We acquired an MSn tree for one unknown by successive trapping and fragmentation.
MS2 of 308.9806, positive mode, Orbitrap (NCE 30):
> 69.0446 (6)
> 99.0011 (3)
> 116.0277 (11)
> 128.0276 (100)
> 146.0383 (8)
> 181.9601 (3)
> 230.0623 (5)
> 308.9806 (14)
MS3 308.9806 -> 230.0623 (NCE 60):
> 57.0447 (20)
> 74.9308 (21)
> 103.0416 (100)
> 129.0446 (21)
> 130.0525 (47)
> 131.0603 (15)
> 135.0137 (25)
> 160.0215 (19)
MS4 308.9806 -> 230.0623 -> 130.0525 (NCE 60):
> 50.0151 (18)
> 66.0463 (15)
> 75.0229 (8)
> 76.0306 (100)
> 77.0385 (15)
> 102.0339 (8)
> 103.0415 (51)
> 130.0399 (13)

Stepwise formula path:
C11H10BrN4S+ -(Br)-> C11H10N4S+
{"adduct": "[M+H]+", "formula": "C11H9BrN4S", "smiles": "n12c(C)nnc1SCC(c1ccc(Br)cc1)=N2"}
